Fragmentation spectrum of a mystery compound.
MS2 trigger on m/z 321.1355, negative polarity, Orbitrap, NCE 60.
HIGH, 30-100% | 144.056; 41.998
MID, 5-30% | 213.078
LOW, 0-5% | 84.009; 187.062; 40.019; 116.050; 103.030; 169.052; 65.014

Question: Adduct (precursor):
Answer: [M-H]-
Question: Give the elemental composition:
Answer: C18H18N4O2
Question: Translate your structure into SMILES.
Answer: O=C(NC(CO)Cc1ccccc1)c1cc(-c2ccccn2)n[nH]1
